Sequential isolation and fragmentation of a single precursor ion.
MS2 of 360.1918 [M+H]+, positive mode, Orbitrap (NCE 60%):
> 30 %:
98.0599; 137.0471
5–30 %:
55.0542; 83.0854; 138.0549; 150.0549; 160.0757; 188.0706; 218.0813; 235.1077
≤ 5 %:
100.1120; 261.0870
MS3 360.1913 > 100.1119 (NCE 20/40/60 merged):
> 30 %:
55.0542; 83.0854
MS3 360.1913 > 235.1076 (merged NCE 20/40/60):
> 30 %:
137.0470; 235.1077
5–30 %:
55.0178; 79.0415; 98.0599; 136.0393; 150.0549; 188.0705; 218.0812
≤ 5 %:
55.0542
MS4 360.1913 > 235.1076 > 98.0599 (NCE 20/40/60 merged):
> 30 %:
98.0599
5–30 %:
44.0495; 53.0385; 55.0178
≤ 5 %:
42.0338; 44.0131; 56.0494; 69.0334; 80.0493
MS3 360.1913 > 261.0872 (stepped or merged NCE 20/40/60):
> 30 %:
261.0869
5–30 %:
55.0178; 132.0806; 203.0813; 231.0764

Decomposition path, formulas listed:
C19H26N3O4+ -(C13H12N2O4)-> C6H14N+
C19H26N3O4+ -(C7H11NO)-> C12H15N2O3+ -(C7H7NO2)-> C5H8NO+
C19H26N3O4+ -(C6H13N)-> C13H13N2O4+
Q: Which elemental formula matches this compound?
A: C19H25N3O4
Q: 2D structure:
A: O=C(NCC1CC(=O)N(c2ccc3c(c2)OCO3)C1)NC1CCCCC1
